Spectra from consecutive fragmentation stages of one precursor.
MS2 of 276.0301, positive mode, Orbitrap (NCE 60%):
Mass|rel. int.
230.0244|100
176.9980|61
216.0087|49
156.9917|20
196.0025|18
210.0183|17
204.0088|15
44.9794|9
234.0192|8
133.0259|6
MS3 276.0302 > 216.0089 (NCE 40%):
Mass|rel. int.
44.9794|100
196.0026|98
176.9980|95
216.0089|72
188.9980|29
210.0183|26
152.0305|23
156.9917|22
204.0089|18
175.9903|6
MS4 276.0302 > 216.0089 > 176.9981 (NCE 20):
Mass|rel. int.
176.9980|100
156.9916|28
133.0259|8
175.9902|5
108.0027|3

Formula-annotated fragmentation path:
C11H9F3NO2S+ -(C2H4O2)-> C9H5F3NS+ -(C2HN)-> C7H4F3S+
Q: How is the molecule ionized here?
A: [M+H]+
Q: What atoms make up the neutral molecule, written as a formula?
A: C11H8F3NO2S
Q: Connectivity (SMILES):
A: O=C(O)CCc1nc2cc(C(F)(F)F)ccc2s1
